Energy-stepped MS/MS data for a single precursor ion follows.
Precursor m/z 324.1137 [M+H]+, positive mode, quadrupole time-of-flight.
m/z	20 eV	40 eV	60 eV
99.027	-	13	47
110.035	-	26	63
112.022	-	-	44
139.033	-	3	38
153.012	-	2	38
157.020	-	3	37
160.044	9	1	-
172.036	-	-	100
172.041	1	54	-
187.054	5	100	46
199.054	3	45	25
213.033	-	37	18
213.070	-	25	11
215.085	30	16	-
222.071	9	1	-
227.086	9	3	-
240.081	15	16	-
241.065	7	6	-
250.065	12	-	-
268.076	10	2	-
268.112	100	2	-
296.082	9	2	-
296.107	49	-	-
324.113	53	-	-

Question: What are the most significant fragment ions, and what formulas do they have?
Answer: 215.085 C9H15N2O2S+, 213.070 C9H13N2O2S+, 213.033 C8H9N2O3S+, 199.054 C8H11N2O2S+, 187.054 C7H11N2O2S+, 153.012 C6H5N2OS+, 139.033 C6H7N2S+, 112.022 C5H6NS+
Question: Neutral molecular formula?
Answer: C13H17N5O3S
Question: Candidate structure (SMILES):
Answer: CC(C)c1nc(NC(=O)c2n[nH]nc2C)sc1C(=O)OCC
